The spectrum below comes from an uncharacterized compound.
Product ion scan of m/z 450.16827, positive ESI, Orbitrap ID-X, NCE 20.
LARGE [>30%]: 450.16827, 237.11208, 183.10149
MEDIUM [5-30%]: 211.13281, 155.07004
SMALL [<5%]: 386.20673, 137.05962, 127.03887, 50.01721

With [M+H]+ as the ion type, we get M = 450.16827 - 1.0073 = 449.1610.
Formula: C21H27N3O6S, -2.4 ppm, RDBE 10 (one of 101 candidates at 5 ppm).
Main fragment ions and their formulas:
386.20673 C21H28N3O4+, loss of sulfur dioxide (O2S)
237.11208 C13H17O4+, loss of C8H11N3O2S
211.13281 C12H19O3+, loss of C9H9N3O3S
183.10149 C10H15O3+, loss of C11H13N3O3S
Best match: CCOc1cc(C(=O)Nc2ccc3c(c2)N(C)S(=O)(=O)N3C)cc(OCC)c1OCC [C21H27N3O6S]
